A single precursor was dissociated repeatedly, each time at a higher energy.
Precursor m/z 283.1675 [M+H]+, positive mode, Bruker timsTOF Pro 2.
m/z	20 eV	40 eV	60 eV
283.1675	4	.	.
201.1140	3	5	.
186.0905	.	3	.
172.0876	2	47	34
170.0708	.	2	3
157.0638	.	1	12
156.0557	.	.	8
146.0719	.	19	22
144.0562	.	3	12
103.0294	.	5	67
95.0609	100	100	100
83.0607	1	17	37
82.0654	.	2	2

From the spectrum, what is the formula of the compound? C15H18N6
SMILES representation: Cn1cncc1CN1CCN(c2ccc(C#N)cn2)CC1
